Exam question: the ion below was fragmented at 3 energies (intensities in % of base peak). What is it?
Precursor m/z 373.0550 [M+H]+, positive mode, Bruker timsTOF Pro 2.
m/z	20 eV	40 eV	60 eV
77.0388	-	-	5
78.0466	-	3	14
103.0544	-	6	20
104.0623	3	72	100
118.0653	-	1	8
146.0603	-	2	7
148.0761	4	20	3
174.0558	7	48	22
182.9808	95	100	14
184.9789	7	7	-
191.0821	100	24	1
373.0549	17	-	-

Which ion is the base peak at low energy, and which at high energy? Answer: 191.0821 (C10H11N2O2+) and 104.0623 (C8H8+), respectively.
Annotated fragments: 191.0821 C10H11N2O2+, 182.9808 C8H8Br+, 174.0558 C10H8NO2+, 148.0761 C9H10NO+, 104.0623 C8H8+, 103.0544 C8H7+, 78.0466 C6H6+. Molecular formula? C18H17BrN2O2. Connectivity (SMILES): CC(NC(=O)c1ccc2c(c1)CCC(=O)N2)c1ccc(Br)cc1.
